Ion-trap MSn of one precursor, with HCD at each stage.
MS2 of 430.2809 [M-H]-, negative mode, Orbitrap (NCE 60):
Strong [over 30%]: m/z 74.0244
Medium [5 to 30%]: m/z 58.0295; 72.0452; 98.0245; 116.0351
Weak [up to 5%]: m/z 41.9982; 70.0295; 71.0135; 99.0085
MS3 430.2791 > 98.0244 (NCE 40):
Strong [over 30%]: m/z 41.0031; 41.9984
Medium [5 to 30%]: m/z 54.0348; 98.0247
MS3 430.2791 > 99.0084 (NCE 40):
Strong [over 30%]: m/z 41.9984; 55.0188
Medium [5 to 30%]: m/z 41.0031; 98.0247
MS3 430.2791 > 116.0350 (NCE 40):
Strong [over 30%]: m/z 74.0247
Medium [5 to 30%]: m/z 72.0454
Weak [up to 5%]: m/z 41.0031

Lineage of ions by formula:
C22H40NO7- -(C18H36O5)-> C4H4NO2-
C22H40NO7- -(C18H37NO4)-> C4H3O3-
C22H40NO7- -(C18H34O4)-> C4H6NO3-
formula	C22H41NO7
smiles	CCCCCCC(O)CCCCCCC=CC(O)C(OC(C)=O)C(O)C(N)C(=O)O
name	Fumifungin
